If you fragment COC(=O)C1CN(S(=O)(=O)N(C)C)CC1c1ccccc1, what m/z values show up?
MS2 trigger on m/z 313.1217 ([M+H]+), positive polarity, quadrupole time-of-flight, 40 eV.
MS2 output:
DOMINANT (30-100%): 208.043, 162.038, 145.066, 144.082, 135.027, 129.071, 117.071, 108.012
